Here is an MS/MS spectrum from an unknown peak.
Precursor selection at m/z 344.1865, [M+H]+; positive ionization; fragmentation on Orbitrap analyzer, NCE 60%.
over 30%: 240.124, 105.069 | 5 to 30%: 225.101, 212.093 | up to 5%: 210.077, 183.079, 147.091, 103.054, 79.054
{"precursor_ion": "C21H22N5+", "fragments": "240.124 C13H14N5+, 225.101 C12H11N5+, 212.093 C11H10N5+, 210.077 C11H8N5+, 105.069 C8H9+, 79.054 C6H7+", "formula": "C21H21N5", "groups": "aniline nitrogen; benzene ring; pyrazole; pyrimidine", "smiles": "CCc1ccc(Nc2ncnc3c2cnn3Cc2ccc(C)cc2)cc1"}
